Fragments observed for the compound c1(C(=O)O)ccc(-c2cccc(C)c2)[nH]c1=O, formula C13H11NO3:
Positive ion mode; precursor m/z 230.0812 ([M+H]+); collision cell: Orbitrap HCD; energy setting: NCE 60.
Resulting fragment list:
230.0811/9 C13H12NO3+,169.0522/6 C11H7NO+,156.0806/9 C11H10N+,154.0650/3 C11H8N+,145.0647/4,141.0698/4,141.0572/6 C10H7N+,140.0494/3 C10H6N+,138.0185/4 C6H4NO3+,130.0775/13,129.0697/100,128.0620/17,118.0650/10,116.0494/3,115.0541/12,53.0022/2
